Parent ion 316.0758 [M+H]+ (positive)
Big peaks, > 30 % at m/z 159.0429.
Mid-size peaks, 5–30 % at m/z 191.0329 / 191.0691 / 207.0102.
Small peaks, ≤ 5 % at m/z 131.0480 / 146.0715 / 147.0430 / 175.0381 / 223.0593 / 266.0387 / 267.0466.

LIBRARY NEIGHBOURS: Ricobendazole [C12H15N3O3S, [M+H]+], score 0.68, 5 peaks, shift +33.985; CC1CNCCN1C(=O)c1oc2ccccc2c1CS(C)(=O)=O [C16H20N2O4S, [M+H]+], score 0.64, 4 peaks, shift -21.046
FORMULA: C15H13N3O3S
FRAGMENTS: 267.0466 C14H9N3OS+; 266.0387 C14H8N3OS+; 131.0480 C7H5N3+
RDBE: 11
SMILES: COC(=O)Nc1nc2ccc([S+]([O-])c3ccccc3)cc2[nH]1
NAME: [2-(methoxycarbonylamino)-1H-benzimidazol-5-yl]-oxido-phenylsulfanium
INSTRUMENT: Orbitrap ID-X
COLLISION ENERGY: 60% (normalized)
